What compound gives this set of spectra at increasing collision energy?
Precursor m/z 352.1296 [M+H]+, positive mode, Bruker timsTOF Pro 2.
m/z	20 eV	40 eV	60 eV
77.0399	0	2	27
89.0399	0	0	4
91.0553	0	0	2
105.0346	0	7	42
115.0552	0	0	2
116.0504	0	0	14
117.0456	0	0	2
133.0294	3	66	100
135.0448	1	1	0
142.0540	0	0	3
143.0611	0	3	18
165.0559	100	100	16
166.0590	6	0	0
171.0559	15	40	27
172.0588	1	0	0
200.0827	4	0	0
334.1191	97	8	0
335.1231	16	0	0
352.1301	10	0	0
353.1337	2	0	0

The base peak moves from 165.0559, C9H9O3+, at the lowest energy to 133.0294, C8H5O2+, at the highest.
{"formula": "C19H17N3O4", "smiles": "COc1ccc(CNC(=O)c2ccc(-n3cccn3)cc2)cc1C(=O)O"}
